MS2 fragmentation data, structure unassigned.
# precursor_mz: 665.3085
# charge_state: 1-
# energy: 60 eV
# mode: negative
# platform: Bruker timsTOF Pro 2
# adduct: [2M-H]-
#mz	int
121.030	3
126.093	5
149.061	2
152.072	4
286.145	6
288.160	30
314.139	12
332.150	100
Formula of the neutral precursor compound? C18H23NO5
Structure, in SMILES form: O=C(O)C1CCCC(C(=O)NCCc2ccc3c(c2)OCCO3)C1
